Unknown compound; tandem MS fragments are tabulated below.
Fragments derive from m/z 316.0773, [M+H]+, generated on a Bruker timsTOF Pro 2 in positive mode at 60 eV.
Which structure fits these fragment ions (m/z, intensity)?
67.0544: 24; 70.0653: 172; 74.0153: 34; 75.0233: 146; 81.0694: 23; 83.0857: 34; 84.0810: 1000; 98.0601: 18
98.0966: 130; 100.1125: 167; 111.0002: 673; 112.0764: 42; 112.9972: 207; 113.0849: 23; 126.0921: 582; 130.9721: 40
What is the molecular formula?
C14H18ClNO3S
Give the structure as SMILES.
CC1CCCN(C(=O)CS(=O)(=O)c2cccc(Cl)c2)C1
Record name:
2-(3-chlorobenzenesulfonyl)-1-(3-methylpiperidin-1-yl)ethan-1-one
